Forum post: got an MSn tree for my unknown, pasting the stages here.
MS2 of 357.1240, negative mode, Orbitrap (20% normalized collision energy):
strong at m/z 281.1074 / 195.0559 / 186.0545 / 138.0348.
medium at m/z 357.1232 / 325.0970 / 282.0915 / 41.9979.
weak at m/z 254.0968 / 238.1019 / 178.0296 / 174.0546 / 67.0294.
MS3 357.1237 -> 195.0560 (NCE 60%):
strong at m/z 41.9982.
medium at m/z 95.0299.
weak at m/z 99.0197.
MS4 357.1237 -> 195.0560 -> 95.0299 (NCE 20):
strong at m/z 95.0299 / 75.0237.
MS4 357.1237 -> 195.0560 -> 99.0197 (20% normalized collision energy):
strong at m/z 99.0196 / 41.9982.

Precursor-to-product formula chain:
C19H18FN2O4- -(C7H11FO3)-> C12H7N2O-
Adduct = [M-H]-
Formula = C19H19FN2O4
Smiles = COC(=O)C(Cc1ccccc1)NC(=O)CNC(=O)c1ccc(F)cc1
